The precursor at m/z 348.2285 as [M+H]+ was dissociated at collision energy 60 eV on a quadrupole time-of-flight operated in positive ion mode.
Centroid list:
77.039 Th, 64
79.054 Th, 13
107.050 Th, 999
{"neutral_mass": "347.2209", "formula": "C19H29N3O3", "diagnostic_ions": "107.050 = hydroxybenzyl, 77.039 = phenyl", "smiles": "CC(C)C(=O)N1CCC(NCc2ccc(OCC(N)=O)cc2)C(C)C1", "name": "2-[4-({[3-methyl-1-(2-methylpropanoyl)piperidin-4-yl]amino}methyl)phenoxy]acetamide"}
